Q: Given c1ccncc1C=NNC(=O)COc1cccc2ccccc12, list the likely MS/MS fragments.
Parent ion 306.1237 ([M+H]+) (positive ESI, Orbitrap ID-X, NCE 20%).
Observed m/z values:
79.0413 7; 102.0909 7
105.0443 10; 106.0648 3
122.0709 42; 134.0710 6
157.0645 12; 162.0659 16
163.0737 38; 178.0861 11
185.0595 16; 288.1133 10
306.1237 100
